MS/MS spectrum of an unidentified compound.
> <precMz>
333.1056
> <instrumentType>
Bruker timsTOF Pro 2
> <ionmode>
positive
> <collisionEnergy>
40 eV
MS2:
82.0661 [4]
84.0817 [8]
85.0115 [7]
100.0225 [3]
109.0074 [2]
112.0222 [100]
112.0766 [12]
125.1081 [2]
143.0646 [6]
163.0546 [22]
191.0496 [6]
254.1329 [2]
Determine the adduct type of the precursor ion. [M+H]+. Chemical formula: C12H20N4O3S2. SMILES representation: Cc1ncsc1CN(C)C(=O)C1CCN(S(N)(=O)=O)CC1.
